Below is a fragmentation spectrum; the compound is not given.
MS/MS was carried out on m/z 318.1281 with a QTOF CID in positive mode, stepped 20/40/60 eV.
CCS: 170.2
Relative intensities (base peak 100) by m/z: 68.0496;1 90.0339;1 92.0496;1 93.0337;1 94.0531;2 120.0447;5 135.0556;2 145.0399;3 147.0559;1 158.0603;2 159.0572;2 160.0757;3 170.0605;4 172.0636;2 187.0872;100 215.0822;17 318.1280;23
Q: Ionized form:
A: [M+H]+
Q: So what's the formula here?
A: C16H19N3O2S
Q: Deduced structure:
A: O=C(C1CCCN1c1nc2ccccc2o1)N1CCSCC1
